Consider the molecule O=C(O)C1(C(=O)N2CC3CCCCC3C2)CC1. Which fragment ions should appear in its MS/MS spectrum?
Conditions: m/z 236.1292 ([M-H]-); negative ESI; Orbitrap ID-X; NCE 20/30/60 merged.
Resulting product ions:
61.9880:4  110.0611:3(C6H8NO-)  190.1236:6(C12H16NO-)  192.1389:22(C12H18NO-)  224.1287:3(C12H18NO3-)  236.1285:100(C13H18NO3-)
